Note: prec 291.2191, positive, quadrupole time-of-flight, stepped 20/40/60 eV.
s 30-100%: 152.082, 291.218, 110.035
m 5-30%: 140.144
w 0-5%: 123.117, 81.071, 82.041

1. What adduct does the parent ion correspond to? [M+H]+
2. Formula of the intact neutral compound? C16H26N4O
3. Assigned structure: C1N(C(=O)Nc2cnn(CCC)c2)C(C(C)C)C12CCC2
